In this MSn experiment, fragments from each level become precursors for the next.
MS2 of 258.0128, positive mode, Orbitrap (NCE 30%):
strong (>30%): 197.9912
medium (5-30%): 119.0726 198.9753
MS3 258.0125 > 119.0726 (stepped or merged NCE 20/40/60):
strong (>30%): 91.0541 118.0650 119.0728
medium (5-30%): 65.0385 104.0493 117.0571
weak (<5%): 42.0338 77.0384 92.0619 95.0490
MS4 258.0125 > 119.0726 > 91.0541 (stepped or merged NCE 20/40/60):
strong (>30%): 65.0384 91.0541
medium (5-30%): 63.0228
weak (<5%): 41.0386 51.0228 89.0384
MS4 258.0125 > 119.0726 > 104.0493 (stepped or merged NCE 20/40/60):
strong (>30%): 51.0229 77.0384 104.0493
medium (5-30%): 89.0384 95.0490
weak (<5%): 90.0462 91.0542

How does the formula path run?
C10H13BrNO2+ -(C2H4BrO2)-> C8H9N+ -(CH2N)-> C7H7+
C10H13BrNO2+ -(C2H4BrO2)-> C8H9N+ -(CH3)-> C7H6N+
{"adduct": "[M+H]+", "formula": "C10H12BrNO2", "smiles": "COC(=O)C(N)Cc1ccc(Br)cc1"}
